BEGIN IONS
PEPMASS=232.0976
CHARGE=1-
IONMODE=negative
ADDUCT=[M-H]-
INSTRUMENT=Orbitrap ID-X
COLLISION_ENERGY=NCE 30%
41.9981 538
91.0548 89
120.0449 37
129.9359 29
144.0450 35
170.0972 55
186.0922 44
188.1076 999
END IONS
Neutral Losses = CO2 (carbon dioxide) to 188.1076, CH2O2 (formic acid (or H2O + CO)) to 186.0922, C4H8O2 (C4H8O2) to 144.0450
Formula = C13H15NO3
Smiles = CC(C)C(C(=O)O)N1Cc2ccccc2C1=O
Name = (2R)-3-methyl-2-(1-oxo-2,3-dihydro-1H-isoindol-2-yl)butanoic acid
Reported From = Hericium erinaceus
